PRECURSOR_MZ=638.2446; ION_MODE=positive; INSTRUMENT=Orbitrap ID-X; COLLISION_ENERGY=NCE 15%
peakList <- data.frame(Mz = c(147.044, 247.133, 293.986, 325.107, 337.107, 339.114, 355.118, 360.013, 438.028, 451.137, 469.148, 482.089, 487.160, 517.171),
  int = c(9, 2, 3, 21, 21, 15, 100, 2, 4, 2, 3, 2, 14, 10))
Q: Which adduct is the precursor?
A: [M+NH4]+
Q: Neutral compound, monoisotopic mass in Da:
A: 620.2105
Q: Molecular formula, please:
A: C30H36O14
Q: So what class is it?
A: Phenylpropanoids and polyketides / 2-arylbenzofuran flavonoids
Q: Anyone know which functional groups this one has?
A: carboxylic acid, ester, phenol, alcohol, methoxy, glycoside, benzene ring
Q: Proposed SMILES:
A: COc1cc(C2Oc3c(OC)cc(C=CC(=O)OCC4OC(OC(C)(C)C(=O)O)C(O)C(O)C4O)cc3C2CO)ccc1O
